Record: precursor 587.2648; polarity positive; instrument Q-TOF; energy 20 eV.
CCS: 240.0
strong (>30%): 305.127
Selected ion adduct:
[2M+Na]+
Q: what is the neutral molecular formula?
C14H19FN2O3
What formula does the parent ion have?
C28H38F2N4NaO6+
Major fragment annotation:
305.127 C14H19FN2NaO3+
